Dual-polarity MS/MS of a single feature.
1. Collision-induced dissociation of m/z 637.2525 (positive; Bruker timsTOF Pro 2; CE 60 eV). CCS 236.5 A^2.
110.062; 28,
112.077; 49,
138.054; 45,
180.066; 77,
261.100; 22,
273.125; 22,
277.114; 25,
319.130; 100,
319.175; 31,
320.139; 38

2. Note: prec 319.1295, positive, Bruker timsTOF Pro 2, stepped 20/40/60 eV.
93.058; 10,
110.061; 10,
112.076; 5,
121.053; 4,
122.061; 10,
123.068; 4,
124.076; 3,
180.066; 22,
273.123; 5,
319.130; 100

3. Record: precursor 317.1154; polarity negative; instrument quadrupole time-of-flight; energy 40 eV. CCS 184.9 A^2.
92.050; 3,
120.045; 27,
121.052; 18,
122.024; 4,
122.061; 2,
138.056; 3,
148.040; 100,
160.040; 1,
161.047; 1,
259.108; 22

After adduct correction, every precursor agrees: 318.1226 from 637.2525 as [2M+H]+, 318.1222 from 319.1295 as [M+H]+, 318.1227 from 317.1154 as [M-H]-.
formula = C16H18N2O5
fragments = from the [2M+H]+ precursor, 319.130 C16H19N2O5+; 273.125 C15H17N2O3+; 180.066 C9H10NO3+; 138.054 C7H8NO2+; 112.077 C6H10NO+
smiles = C(=O)(Cc1c(C)noc1C)Nc1ccc(OCC(=O)O)cc1C
